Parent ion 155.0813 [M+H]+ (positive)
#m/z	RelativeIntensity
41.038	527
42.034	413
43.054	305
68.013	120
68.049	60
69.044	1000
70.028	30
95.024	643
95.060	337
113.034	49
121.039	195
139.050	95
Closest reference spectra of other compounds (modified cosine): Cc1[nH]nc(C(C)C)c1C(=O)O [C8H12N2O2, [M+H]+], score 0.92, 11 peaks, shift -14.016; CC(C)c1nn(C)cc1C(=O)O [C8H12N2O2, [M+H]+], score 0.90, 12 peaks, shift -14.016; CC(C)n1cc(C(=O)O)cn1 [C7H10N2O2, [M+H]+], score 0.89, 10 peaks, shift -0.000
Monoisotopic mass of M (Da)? 154.0742
Which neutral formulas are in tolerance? C7H10N2O2 (-1.3 ppm)
What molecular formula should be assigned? C7H10N2O2
What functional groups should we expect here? carboxylic acid, pyrazole
Inferred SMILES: CC(C)c1[nH]ncc1C(=O)O
Which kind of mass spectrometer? Orbitrap ID-X
Energy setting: 60% (normalized)
